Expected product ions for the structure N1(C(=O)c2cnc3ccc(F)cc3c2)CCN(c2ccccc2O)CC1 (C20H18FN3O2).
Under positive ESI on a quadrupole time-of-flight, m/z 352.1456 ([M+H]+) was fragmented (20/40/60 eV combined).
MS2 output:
352.1461 58 C20H19FN3O2+
309.1039 5 C18H14FN2O2+
243.0937 6 C14H12FN2O+
217.0779 3 C12H10FN2O+
177.1028 16 C10H13N2O+
176.0515 28 C10H7FNO+
174.0356 63 C10H5FNO+
154.0405 4
148.0566 4 C9H7FN+
146.0407 100 C9H5FN+
126.0344 8
119.0300 6
